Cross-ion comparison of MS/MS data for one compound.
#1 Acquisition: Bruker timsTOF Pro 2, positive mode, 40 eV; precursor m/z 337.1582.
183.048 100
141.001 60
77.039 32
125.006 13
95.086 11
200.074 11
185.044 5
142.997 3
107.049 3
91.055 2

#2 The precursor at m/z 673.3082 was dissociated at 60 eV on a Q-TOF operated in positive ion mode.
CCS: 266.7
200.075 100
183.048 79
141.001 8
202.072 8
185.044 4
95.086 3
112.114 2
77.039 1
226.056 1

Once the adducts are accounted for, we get 336.1509 from 337.1582 as [M+H]+, 336.1505 from 673.3082 as [2M+H]+.
Give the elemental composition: C17H24N2O3S. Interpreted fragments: from the [2M+H]+ precursor, 200.075 C9H14NO2S+; 183.048 C9H11O2S+; 141.001 C6H5O2S+; 95.086 C7H11+. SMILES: O=C(NCCCS(=O)(=O)c1ccccc1)NC1CC2CCC1C2.
